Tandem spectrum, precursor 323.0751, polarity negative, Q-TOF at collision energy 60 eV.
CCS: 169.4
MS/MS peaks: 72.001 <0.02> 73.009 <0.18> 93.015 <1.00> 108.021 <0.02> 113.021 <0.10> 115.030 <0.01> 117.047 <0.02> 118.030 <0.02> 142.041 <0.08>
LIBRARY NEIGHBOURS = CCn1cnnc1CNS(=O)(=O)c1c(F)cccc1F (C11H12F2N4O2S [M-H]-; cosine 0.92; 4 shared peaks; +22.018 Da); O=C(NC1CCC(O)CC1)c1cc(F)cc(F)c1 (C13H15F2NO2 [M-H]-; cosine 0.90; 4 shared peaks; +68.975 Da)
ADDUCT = [M-H]-
CANDIDATE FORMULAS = C17H10F2N4O (+0.3 ppm), C10H17ClN4O6 (-4.0 ppm), C10H16N2O10 (+5.8 ppm); 77 CHNOPSFCl formulas within 10 ppm
FORMULA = C17H10F2N4O
FRAGMENTS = 113.021 C6H3F2-, 93.015 C6H2F-, 73.009 C6H-
SMILES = Fc1cc(F)ccc1C(=O)Nc1ccnn1-c1ccc(C#N)cc1
